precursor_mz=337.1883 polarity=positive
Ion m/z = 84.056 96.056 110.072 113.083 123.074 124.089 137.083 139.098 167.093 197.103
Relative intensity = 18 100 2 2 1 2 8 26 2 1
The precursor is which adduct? [M+H]+. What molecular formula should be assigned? C16H24N4O4. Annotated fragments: 139.098 C6H11N4+; 96.056 C4H6N3+; 84.056 C3H6N3+. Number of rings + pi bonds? 7. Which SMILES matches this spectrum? C1(OCC(=O)N2Cc3nnc(C)n3CC2C(=O)O)CCCCC1C. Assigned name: 3-methyl-7-{2-[(2-methylcyclohexyl)oxy]acetyl}-5H,6H,7H,8H-[1,2,4]triazolo[4,3-a]pyrazine-6-carboxylic acid. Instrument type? Bruker timsTOF Pro 2. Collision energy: 60 eV. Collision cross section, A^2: 182.0.
